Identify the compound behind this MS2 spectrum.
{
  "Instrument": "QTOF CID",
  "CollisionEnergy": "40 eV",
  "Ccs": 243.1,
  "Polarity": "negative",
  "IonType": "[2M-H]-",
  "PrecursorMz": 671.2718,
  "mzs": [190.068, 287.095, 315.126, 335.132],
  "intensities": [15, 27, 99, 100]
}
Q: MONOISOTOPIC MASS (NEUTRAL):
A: 336.1398
Q: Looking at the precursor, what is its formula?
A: C32H35F4N8O4-
Q: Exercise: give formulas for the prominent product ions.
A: 335.132 C16H17F2N4O2-; 315.126 C16H16FN4O2-; 287.095 C14H12FN4O2-
Q: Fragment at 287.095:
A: C14H12FN4O2-
Q: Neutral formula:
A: C16H18F2N4O2
Q: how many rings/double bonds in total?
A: 9
Q: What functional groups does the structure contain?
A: amide; benzene ring; aryl fluoride
Q: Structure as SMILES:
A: O=C(NCCCc1nc(=O)[nH][nH]1)C1(c2ccc(F)cc2F)CCC1
